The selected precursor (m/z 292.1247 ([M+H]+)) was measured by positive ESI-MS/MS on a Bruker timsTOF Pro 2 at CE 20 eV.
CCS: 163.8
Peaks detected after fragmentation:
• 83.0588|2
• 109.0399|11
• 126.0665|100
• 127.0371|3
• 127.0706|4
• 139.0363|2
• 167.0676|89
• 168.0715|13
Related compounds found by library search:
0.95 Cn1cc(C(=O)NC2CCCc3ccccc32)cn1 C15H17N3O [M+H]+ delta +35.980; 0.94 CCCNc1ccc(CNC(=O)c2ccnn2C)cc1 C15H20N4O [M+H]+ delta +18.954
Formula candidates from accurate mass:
C15H15F2N3O (-3.1 ppm), C10H18FN5O2S (+3.1 ppm), C14H23Cl2NO (+6.0 ppm); 24 CHNOPSFCl formulas within 10 ppm
Empirical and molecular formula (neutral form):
C15H15F2N3O
Key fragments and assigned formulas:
167.0676 C10H9F2+; 126.0665 C5H8N3O+; 109.0399 C5H5N2O+
Please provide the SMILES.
Fc1ccc(C2(NC(=O)c3cnn(C)c3)CCC2)c(F)c1
